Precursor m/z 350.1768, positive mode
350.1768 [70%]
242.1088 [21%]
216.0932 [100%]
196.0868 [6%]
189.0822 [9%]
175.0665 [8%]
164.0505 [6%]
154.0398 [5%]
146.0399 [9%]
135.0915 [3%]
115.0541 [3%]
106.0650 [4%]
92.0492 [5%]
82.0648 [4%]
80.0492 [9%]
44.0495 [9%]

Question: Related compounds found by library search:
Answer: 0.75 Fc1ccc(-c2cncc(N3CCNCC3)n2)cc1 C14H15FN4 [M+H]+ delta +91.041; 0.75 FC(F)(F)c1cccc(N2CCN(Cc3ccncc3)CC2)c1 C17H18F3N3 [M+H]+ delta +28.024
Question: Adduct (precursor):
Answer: [M+H]+
Question: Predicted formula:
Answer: C20H20FN5
Question: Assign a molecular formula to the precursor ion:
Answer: C20H21FN5+
Question: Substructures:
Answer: tertiary amine, benzene ring, pyridine, piperazine, pyrimidine, aryl fluoride
Question: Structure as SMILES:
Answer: Fc1c(-c2ccccc2)ncnc1N1CCN(Cc2ccncc2)CC1
Question: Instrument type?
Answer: Orbitrap ID-X, MSn scans merged into one pseudo-MS2
Question: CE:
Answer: NCE 20/40/45/60 merged
